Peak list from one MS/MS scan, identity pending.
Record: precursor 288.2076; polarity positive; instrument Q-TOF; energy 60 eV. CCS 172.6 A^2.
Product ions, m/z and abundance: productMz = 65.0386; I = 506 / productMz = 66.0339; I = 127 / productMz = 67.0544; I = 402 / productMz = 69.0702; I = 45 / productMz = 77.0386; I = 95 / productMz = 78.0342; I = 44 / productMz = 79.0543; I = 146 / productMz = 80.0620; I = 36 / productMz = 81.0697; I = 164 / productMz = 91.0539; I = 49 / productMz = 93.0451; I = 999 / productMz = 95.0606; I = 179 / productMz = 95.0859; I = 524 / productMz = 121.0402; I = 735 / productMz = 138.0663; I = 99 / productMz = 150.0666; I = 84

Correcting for [M+H]+, the parent compound comes out at 288.2076 - 1.0073 = 287.2003 Da.
For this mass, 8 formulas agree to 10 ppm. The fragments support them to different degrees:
C17H25N3O +2.0 ppm, 100%
C15H30NO2P -3.8 ppm, 96%
C16H30ClNO -4.4 ppm, 71%
C10H22FN9 +7.3 ppm, 83%
Consensus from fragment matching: C17H25N3O (+2.0 ppm error, RDBE 7).
Observed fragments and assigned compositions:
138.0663 C6H8N3O+, loss of C11H18
121.0402 C6H5N2O+, loss of C11H21N
95.0859 C7H11+, loss of C10H15N3O
95.0606 C5H7N2+, loss of C12H19NO
93.0451 C5H5N2+, loss of C12H21NO
81.0697 C6H9+, loss of C11H17N3O
79.0543 C6H7+, loss of C11H19N3O
67.0544 C5H7+, loss of C12H19N3O
65.0386 C5H5+, loss of C12H21N3O
Output: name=2-(6-methylpyridazine-3-carbonyl)-1-(propan-2-yl)-2-azaspiro[3.5]nonane; formula=C17H25N3O; smiles=Cc1ccc(C(=O)N2CC3(CCCCC3)C2C(C)C)nn1
